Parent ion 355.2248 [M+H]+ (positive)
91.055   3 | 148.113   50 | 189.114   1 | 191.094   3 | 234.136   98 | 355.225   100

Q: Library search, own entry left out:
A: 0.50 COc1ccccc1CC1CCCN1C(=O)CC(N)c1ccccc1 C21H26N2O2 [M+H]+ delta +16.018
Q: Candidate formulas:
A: C19H26N6O (+2.0 ppm), C24H28F2 (+4.6 ppm), C15H32ClFN4O2 (-6.4 ppm); 34 CHNOPSFCl formulas within 10 ppm
Q: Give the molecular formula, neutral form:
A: C19H26N6O
Q: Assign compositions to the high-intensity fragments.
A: 234.136 C11H16N5O+; 191.094 C9H11N4O+; 148.113 C10H14N+
Q: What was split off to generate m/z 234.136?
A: C8H11N
Q: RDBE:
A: 10
Q: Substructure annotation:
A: amide; tertiary amine; benzene ring; piperazine
Q: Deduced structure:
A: CN(CCN1CCN(c2cncc(C(N)=O)n2)CC1)Cc1ccccc1
Q: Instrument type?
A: Bruker timsTOF Pro 2
Q: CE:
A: 20 eV
Q: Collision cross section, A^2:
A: 178.0
